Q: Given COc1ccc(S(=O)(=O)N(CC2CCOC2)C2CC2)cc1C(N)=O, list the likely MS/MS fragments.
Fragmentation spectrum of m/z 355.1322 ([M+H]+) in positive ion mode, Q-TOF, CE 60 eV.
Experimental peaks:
<peaks>
95.0495 (100) (C6H7O+)
134.0367 (45) (C8H6O2+)
135.0360 (41) (C4H9NO2S+)
107.0369 (30) (C6H5NO+)
150.0553 (23) (C8H8NO2+)
82.0653 (21) (C5H8N+)
70.0653 (20) (C4H8N+)
77.0388 (17) (C6H5+)
</peaks>
Ion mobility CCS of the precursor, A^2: 176.1
